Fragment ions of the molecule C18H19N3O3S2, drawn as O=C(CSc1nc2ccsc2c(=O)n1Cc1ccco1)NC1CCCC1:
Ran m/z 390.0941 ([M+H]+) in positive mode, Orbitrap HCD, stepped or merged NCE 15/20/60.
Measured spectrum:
MID-SIZE PEAKS [5-30%]:
53.0383 [C4H5+], 390.0943 [C18H20N3O3S2+]
BIG PEAKS [above 30% of base peak]:
81.0331 [C5H5O+], 305.0050 [C13H9N2O3S2+]
